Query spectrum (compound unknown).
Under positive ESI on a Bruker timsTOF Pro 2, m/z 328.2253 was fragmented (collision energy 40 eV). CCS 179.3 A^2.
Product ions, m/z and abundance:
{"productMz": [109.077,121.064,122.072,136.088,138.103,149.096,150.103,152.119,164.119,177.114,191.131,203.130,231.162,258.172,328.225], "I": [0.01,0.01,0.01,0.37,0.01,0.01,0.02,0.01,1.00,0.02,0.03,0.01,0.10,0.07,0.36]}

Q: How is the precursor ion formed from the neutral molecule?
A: [M+H]+
Q: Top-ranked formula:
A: C17H25N7
Q: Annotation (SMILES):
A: CCn1cnnc1C1CCCN(c2cc(N3CCCC3)ncn2)C1
